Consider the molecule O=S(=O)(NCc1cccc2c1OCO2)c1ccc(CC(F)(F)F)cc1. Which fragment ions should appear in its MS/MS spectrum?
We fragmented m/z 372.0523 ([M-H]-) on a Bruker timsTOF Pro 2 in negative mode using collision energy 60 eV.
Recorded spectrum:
159.043	100
91.019	99
121.029	34
93.035	21
139.036	19
119.030	12
182.992	10
134.020	10
175.037	9
135.025	9
223.004	6
154.023	6
CCS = 183.0
